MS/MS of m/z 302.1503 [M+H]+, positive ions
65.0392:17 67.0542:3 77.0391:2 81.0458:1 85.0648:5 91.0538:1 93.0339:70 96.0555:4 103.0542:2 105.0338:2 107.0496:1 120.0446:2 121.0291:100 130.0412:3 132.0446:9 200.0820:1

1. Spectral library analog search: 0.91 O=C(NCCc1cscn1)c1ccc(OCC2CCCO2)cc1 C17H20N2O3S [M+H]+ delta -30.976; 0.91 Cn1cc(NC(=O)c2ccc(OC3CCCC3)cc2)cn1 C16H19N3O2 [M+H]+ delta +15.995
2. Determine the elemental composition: C16H19N3O3
3. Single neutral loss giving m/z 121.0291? C9H15N3O
4. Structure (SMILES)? Cn1cc(NC(=O)c2ccc(OCC3CCCO3)cc2)cn1
5. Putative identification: N-(1-methyl-1H-pyrazol-4-yl)-4-[(oxolan-2-yl)methoxy]benzamide
6. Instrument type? Bruker timsTOF Pro 2
7. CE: 60 eV
8. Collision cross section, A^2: 186.1
